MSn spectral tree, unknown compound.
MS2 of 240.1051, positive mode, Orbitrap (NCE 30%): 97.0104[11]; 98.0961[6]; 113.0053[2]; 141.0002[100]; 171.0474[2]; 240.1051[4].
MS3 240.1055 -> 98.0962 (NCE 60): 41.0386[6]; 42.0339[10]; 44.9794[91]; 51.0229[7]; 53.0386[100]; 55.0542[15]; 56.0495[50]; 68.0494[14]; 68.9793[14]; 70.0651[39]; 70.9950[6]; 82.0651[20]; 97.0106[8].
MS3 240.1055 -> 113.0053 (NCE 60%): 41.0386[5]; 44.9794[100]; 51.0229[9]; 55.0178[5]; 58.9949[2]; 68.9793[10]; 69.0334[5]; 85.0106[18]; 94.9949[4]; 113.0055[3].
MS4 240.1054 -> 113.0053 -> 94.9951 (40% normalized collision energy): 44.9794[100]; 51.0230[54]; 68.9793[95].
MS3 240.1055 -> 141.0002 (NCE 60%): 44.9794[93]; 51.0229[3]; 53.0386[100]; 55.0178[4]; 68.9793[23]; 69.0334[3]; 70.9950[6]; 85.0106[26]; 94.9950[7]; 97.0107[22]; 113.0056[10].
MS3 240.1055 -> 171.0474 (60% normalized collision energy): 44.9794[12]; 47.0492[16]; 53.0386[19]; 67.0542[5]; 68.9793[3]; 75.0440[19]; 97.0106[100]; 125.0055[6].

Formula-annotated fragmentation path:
C12H18NO2S+ -(C6H6O2S)-> C6H12N+
C12H18NO2S+ -(C7H13NO)-> C5H5OS+ -(H2O)-> C5H3S+
C12H18NO2S+ -(C6H13N)-> C6H5O2S+
ADDUCT	[M+H]+
FORMULA	C12H17NO2S
SMILES	CC1CCCN(Cc2ccc(C(=O)O)s2)C1
